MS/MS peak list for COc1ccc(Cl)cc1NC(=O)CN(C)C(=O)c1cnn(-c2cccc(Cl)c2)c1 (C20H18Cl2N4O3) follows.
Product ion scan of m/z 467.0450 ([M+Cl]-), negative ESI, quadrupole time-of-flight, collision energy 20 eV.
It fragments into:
* moz 432.0729, y 3
* moz 431.0652, y 100
* moz 274.0472, y 7
* moz 274.0397, y 53
* moz 248.0620, y 14
CCS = 204.8
